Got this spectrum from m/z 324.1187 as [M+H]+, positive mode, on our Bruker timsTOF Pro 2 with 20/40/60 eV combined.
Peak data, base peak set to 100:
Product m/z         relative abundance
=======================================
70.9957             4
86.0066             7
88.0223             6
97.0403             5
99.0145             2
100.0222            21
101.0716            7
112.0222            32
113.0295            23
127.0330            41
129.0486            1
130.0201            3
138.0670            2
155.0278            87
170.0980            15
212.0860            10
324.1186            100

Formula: C15H18FN3O2S
Smiles: Cc1ncc(CNC(=O)NCC(C)Oc2ccccc2F)s1
Name: 1-[2-(2-fluorophenoxy)propyl]-3-[(2-methyl-1,3-thiazol-5-yl)methyl]urea
